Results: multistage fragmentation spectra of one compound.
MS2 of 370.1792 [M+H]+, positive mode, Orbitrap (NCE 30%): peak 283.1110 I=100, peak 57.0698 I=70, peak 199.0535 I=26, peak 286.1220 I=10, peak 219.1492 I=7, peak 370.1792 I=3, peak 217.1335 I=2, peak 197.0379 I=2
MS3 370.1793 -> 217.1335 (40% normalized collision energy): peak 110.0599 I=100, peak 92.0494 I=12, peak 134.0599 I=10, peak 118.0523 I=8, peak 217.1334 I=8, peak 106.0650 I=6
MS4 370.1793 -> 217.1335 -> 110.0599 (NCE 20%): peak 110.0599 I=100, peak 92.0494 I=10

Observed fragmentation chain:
C17H28N3O4S+ -(C4H11NO3S)-> C13H17N2O+ -(C7H9N)-> C6H8NO+
MolecularFormula: C17H27N3O4S. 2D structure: c1cccc(CN(CCS(=O)(=O)N2CCOCC2)C(=O)C(C)(C)C)n1.
